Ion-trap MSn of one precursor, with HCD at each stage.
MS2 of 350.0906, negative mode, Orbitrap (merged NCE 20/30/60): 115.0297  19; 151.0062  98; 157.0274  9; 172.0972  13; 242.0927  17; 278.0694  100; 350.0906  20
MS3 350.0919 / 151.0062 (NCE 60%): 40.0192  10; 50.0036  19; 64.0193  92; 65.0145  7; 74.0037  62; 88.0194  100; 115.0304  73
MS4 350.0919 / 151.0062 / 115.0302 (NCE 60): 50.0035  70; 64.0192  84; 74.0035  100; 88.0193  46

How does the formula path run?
C16H17ClN3O4-, minus C9H13NO4 gives C7H4ClN2-, minus ClH gives C7H3N2-
1. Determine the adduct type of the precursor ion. [M-H]-
2. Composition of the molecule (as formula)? C16H18ClN3O4
3. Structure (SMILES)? O=C(O)CCN(CC1CCCO1)C(=O)c1cnn2cccc(Cl)c12
